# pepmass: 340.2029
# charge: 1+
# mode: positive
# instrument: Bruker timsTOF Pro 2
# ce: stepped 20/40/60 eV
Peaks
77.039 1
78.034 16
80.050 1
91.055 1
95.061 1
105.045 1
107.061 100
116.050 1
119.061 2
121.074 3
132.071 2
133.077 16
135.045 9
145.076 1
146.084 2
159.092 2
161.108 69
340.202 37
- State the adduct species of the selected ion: [M+H]+
- Predicted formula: C20H25N3O2
- Proposed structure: Cc1ccc(OCC(=O)N(C)C2CCN(c3ccccn3)CC2)cc1
- What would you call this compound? N-methyl-2-(4-methylphenoxy)-N-[1-(pyridin-2-yl)piperidin-4-yl]acetamide
